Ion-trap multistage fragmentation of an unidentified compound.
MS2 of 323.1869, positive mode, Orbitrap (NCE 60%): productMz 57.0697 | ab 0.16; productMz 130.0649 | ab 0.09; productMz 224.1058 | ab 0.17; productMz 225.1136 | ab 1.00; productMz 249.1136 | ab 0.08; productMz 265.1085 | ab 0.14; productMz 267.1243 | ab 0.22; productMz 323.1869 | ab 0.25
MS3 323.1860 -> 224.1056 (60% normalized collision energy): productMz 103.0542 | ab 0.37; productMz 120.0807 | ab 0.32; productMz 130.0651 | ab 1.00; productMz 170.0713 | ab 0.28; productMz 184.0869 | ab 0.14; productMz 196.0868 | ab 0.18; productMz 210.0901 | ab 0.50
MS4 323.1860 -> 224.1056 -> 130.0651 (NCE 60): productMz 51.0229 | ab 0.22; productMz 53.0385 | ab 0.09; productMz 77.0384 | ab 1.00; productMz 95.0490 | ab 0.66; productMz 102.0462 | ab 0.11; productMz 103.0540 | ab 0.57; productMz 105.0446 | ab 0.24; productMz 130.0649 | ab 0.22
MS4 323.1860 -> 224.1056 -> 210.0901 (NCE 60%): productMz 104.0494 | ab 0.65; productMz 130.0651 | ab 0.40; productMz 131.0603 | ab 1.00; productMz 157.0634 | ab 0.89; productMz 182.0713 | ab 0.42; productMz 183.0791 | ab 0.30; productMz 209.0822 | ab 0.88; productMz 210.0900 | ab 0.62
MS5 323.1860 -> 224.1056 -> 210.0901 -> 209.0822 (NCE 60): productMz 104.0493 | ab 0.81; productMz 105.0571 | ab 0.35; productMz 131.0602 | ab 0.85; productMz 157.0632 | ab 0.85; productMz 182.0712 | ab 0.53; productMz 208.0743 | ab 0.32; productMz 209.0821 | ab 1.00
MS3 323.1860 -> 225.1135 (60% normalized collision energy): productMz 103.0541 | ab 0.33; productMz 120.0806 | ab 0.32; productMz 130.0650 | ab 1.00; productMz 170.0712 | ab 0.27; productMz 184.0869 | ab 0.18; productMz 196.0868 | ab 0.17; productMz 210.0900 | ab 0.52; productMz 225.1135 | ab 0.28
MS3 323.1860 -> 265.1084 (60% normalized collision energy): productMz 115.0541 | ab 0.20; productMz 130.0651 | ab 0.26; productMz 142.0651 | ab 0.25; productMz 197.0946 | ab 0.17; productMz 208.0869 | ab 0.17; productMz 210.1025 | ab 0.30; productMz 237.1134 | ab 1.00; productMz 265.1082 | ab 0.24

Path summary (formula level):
C19H23N4O+ -(C6H11O)-> C13H12N4+ -(CH2)-> C12H10N4+ -(H)-> C12H9N4+
C19H23N4O+ -(C6H10O)-> C13H13N4+
C19H23N4O+ -(C4H10)-> C15H13N4O+
1. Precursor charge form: [M+H]+
2. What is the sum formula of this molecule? C19H22N4O
3. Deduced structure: Cc1c(-c2cccc(NC(=O)CC(C)(C)C)c2)nc2ncccn12
